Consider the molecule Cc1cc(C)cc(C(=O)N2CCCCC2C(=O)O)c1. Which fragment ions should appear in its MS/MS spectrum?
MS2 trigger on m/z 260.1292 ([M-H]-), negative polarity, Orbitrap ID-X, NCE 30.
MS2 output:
**Major (>30%)** 260.1283 [C15H18NO3-] 214.1230 [C14H16NO-] 110.0606 [C6H8NO-] 105.0705 [C8H9-]
**Moderate (5-30%)** 228.1021 [C14H14NO2-] 216.1386 [C14H18NO-] 216.1021 [C13H14NO2-] 212.1073 [C14H14NO-] 186.1281 [C13H16N-] 172.0761 [C11H10NO-] 82.0657 [C5H8N-]
**Minor (<5%)** 246.1127 [C14H16NO3-] 244.0967 [C14H14NO3-] 198.0917 [C13H12NO-] 80.0501 [C5H6N-]
